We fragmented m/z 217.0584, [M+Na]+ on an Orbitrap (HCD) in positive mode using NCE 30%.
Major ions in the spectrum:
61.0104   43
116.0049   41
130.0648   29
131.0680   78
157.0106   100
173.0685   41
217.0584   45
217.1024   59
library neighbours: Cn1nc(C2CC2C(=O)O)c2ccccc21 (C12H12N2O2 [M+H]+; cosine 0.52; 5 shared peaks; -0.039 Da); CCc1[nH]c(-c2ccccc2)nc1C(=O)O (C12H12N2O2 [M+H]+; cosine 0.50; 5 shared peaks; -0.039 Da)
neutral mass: 194.0691
formula: C9H10N2O3
fragments: 173.0685 C8H10N2NaO+
smiles: CN(C)C(=O)c1cccc(C(=O)O)n1
